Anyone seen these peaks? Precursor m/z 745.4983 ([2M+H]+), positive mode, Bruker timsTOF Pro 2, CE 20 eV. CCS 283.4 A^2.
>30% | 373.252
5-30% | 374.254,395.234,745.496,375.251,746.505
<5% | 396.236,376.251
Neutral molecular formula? C19H36N2O3S.
